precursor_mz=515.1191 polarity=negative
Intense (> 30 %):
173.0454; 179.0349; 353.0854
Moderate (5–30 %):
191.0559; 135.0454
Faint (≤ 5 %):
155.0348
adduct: [M-H]-
formula: C25H24O12
fragments: 191.0559 C7H11O6-; 179.0349 C9H7O4-; 173.0454 C7H9O5-
class: Alcohols and polyols
np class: Shikimates and Phenylpropanoids; Phenylpropanoids (C6-C3); Cinnamic acids and derivatives
groups: carboxylic acid; ester; phenol; alcohol; benzene ring
smiles: O=C(C=Cc1ccc(O)c(O)c1)OC1CC(O)(C(=O)O)CC(O)C1OC(=O)C=Cc1ccc(O)c(O)c1
main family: Asteraceae
instrument: Orbitrap ID-X
collision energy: 30% (normalized)
